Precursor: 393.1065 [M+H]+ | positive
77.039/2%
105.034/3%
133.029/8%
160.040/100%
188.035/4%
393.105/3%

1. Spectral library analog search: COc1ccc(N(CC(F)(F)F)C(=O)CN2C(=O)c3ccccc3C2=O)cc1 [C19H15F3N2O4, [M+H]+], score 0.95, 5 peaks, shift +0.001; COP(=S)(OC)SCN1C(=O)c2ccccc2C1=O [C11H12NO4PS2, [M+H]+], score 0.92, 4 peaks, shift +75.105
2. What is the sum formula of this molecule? C19H15F3N2O4
3. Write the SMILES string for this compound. c1(OC)ccccc1N(CC(F)(F)F)C(=O)CN1C(=O)c2ccccc2C1=O
4. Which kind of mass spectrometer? Bruker timsTOF Pro 2
5. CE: 20/40/60 eV combined
6. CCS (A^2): 178.9
